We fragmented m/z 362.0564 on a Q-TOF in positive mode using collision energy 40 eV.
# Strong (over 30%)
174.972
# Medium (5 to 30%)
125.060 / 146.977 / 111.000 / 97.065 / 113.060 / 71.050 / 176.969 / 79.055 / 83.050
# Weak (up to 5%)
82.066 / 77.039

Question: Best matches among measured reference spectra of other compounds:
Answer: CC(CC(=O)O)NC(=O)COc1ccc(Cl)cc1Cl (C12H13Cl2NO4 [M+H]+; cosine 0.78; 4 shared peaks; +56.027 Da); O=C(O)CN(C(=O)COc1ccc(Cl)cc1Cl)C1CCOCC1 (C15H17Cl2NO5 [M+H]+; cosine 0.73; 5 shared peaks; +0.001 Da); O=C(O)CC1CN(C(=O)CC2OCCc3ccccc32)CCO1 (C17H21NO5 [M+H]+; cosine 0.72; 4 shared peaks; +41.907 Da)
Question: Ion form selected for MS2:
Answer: [M+H]+
Question: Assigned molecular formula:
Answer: C15H17Cl2NO5
Question: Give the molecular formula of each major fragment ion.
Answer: 174.972 C7H5Cl2O+, 146.977 C6H5Cl2+, 125.060 C7H9O2+, 111.000 C6H4Cl+, 97.065 C6H9O+
Question: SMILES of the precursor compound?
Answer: O=C(O)CC1(NC(=O)COc2ccc(Cl)cc2Cl)CCOCC1
Question: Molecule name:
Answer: 2-{4-[2-(2,4-dichlorophenoxy)acetamido]oxan-4-yl}acetic acid
